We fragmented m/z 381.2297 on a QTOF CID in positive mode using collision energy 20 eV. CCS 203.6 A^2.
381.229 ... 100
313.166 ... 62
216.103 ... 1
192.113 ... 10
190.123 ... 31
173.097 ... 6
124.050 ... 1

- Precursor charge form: [M+H]+
- State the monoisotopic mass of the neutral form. 380.2212
- Write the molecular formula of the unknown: C22H28N4O2
- RDBE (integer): 11
- Report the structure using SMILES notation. COc1ccc2c(c1)C1(CC1)CN(C(=O)Nc1cc(C)n(C(C)C3CC3)n1)C2
